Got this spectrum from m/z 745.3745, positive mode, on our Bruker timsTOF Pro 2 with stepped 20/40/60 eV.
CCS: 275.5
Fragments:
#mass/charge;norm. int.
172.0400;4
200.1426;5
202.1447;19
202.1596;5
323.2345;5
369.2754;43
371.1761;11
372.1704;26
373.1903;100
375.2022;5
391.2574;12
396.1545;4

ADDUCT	[2M+H]+
FORMULA	C24H24N2O2
FRAGMENTS	373.1903 C24H25N2O2+; 371.1761 C24H23N2O2+; 202.1596 C14H20N+
SMILES	O=C(c1c[nH]c(=O)c2ccccc12)N1CC(c2ccccc2)C2CCCCC21
